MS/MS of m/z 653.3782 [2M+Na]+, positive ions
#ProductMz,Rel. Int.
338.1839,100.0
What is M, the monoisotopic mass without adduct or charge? 315.1947. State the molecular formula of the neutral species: C18H25N3O2. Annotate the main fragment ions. 338.1839 C18H25N3NaO2+. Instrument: Bruker timsTOF Pro 2. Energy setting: 40 eV. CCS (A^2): 256.0.
